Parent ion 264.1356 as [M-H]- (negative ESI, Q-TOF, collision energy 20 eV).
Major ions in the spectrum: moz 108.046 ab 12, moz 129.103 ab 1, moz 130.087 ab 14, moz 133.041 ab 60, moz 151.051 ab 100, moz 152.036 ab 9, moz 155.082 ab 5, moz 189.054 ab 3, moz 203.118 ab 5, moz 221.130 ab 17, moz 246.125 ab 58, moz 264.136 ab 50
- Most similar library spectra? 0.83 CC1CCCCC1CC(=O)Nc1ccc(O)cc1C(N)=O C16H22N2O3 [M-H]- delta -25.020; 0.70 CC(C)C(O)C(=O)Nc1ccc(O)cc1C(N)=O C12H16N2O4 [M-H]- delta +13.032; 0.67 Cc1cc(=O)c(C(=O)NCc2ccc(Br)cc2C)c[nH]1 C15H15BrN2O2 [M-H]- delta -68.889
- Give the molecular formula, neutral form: C13H19N3O3
- Peak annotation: 246.125 C13H16N3O2-, 221.130 C12H17N2O2-, 203.118 C12H15N2O-, 155.082 C7H11N2O2-, 151.051 C7H7N2O2-, 133.041 C7H5N2O-, 108.046 C6H6NO-
- Mass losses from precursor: H2O (water) to 246.125, CHNO (isocyanic acid) to 221.130
- Putative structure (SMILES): NC(=O)CN(CCCC)C(=O)c1ccc(C)[nH]c1=O
- What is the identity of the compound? 2-[N-butyl-1-(6-methyl-2-oxo-1,2-dihydropyridin-3-yl)formamido]acetamide
